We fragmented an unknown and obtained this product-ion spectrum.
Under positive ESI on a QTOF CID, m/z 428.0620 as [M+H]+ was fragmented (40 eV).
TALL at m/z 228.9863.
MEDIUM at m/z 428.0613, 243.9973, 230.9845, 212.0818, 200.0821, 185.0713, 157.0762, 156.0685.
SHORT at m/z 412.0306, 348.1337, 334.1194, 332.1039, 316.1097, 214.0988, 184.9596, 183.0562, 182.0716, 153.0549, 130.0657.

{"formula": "C20H18BrN3O3", "smiles": "COc1cc(Br)c(CNC(=O)c2cnnc(-c3ccccc3)c2)cc1OC"}
